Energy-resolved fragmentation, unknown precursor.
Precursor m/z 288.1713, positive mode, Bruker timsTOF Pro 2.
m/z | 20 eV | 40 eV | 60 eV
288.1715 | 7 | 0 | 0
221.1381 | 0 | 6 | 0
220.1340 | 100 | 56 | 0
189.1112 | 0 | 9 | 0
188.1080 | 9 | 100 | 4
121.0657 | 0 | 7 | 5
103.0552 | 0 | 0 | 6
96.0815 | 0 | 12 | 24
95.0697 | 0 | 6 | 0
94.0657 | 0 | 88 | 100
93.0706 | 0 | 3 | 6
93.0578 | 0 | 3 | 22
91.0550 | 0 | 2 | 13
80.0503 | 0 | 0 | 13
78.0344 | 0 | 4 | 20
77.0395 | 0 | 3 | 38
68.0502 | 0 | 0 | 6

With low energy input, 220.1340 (C13H18NO2+) is the prominent product ion; with high energy input, 94.0657 (C6H8N+) is.
In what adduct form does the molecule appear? [M+H]+
Identify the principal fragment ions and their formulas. 220.1340 C13H18NO2+, 188.1080 C12H14NO+, 96.0815 C6H10N+, 94.0657 C6H8N+, 93.0578 C6H7N+, 91.0550 C7H7+, 80.0503 C5H6N+, 78.0344 C5H4N+
Elemental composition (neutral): C16H21N3O2
Resolved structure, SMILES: c1ccccc1OCCN1CC(OC)CC1c1ncc[nH]1
